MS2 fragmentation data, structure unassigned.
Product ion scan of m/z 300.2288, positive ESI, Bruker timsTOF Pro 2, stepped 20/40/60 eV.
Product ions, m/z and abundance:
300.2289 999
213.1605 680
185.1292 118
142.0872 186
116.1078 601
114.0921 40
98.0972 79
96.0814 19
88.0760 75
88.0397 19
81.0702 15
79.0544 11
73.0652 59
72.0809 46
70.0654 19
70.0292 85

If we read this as [M+H]+, the neutral should be 300.2288 - 1.0073 = 299.2215 Da.
Entry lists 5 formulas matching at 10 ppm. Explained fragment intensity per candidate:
C15H29N3O3 +2.1 ppm, 61%
C13H26FN7 -6.2 ppm, 9%
C8H26FN9O2 +7.3 ppm, 38%
C10H27F2N7O -10.0 ppm, 38%
Formula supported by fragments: C15H29N3O3, +2.1 ppm, RDBE 3.
Main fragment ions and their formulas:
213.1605 C11H21N2O2+, loss of morpholine (C4H9NO)
185.1292 C9H17N2O2+, loss of C6H13NO
142.0872 C7H12NO2+, loss of C8H18N2O
116.1078 C6H14NO+, loss of C9H16N2O2
98.0972 C6H12N+, loss of C9H18N2O3
88.0760 C4H10NO+, loss of C11H20N2O2
70.0292 C3H4NO+, loss of C12H26N2O2
Fragment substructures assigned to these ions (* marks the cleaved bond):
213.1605 *C(C)(C)CNC(=O)N1CCOC(C)(C)C1
185.1292 *C(=O)NCC(C)(C)N1CCOCC1
142.0872 *C(=O)N1CCOC(C)(C)C1
116.1078 *N1CCOC(C)(C)C1
Solution: 2,2-dimethyl-N-[2-methyl-2-(morpholin-4-yl)propyl]morpholine-4-carboxamide (C15H29N3O3), SMILES CC1(C)CN(C(=O)NCC(C)(C)N2CCOCC2)CCO1.
